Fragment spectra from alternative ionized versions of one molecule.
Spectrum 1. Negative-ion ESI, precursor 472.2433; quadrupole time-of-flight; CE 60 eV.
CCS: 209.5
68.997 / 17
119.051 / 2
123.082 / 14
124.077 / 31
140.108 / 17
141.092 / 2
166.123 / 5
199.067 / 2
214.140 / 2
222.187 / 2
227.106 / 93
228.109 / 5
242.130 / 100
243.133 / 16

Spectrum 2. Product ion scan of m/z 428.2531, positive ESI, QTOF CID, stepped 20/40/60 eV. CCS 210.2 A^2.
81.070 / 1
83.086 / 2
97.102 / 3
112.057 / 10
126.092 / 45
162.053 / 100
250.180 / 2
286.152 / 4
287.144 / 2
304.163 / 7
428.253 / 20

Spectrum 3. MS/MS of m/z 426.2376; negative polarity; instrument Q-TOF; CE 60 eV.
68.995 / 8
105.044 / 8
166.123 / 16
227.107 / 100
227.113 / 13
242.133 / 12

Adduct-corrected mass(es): 427.2451 from 472.2433 as [M+HCOO]-; 427.2458 from 428.2531 as [M+H]+; 427.2449 from 426.2376 as [M-H]-.
Which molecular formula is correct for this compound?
C22H32F3N3O2
Annotated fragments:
from the [M+H]+ precursor, 304.163 C14H21F3N3O+; 286.152 C14H19F3N3+; 162.053 C7H7F3N+; 126.092 C7H12NO+
What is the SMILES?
Cn1ccc(C(NC(=O)C2CCC(NC(=O)CC3CCCCC3)CC2)C(F)(F)F)c1
